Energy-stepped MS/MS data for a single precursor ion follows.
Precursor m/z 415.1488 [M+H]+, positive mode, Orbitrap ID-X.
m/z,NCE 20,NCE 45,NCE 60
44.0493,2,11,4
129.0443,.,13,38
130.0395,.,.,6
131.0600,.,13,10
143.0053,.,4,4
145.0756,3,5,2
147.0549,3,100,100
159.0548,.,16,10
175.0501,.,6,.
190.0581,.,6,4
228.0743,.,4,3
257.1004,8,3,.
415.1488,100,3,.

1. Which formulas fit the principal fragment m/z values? 159.0548 C9H7N2O+, 131.0600 C8H7N2+, 129.0443 C8H5N2+, 44.0493 C2H6N+
2. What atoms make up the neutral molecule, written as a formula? C20H17F3N6O
3. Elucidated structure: FC(F)(F)c1ccnc(N2CC3CN(C(=O)c4cnc5ccccc5n4)CC3C2)n1
